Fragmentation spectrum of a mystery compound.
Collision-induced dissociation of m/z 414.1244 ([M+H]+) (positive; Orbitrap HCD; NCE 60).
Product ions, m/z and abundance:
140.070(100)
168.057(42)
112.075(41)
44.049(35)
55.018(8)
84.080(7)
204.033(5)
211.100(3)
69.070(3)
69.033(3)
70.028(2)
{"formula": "C18H24ClN3O4S", "groups": "imide; aniline nitrogen; sulfonamide; benzene ring; piperazine; aryl chloride", "smiles": "N1(S(=O)(=O)CCN2C(=O)CCCC2=O)CCN(c2cc(Cl)ccc2C)CC1"}
